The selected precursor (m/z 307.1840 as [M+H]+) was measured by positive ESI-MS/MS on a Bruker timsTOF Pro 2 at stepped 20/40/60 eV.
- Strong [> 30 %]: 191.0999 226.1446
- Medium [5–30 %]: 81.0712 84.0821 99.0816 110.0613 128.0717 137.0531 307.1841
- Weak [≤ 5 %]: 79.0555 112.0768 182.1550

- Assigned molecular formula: C14H24F2N2O3
- Candidate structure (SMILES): O=C(NCC(F)F)N1CCC(OCC2CCCCO2)CC1
